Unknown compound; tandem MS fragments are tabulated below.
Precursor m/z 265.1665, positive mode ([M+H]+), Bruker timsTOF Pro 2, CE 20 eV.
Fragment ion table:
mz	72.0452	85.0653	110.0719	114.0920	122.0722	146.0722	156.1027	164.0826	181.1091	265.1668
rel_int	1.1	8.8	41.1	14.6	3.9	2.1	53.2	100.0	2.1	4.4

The [M+H]+ assignment implies a neutral mass of 265.1665 - 1.0073 = 264.1592 Da.
Only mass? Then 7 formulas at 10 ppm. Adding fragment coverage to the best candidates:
C10H21FN4O3 -2.1 ppm, 100%
C13H20N4O2 +2.3 ppm, 100%
C11H25N2O3P -4.0 ppm, 100%
C12H25ClN2O2 -4.7 ppm, 58%
Coverage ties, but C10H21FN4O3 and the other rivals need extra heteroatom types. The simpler C13H20N4O2 is right (+2.3 ppm; RDBE 6).
Subformula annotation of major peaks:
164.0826 C8H10N3O+, loss of C5H11NO
156.1027 C8H14NO2+, loss of C5H7N3
122.0722 C6H8N3+, loss of C7H13NO2
114.0920 C6H12NO+, loss of C7H9N3O
110.0719 C5H8N3+, loss of C8H13NO2
85.0653 C5H9O+, loss of C8H12N4O
The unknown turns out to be 3-methyl-N-{2-[(4-methylpyrimidin-2-yl)carbamoyl]ethyl}butanamide; its formula is C13H20N4O2 and its SMILES is Cc1ccnc(NC(=O)CCNC(=O)CC(C)C)n1.
